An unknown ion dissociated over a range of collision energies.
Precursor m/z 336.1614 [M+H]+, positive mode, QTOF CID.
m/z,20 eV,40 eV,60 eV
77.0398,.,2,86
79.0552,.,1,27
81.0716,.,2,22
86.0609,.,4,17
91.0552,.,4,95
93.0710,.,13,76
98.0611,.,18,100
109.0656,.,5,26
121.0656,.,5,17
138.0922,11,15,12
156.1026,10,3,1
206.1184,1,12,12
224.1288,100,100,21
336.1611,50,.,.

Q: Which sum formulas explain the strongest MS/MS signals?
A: 98.0611 C5H8NO+; 86.0609 C4H8NO+; 81.0716 C6H9+
Q: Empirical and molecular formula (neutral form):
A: C18H22FNO4
Q: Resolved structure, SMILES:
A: c1cc(F)cc(OCCCC(=O)N2CCC3(CC2)CC3C(=O)O)c1
Q: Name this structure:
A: 6-[4-(3-fluorophenoxy)butanoyl]-6-azaspiro[2.5]octane-1-carboxylic acid
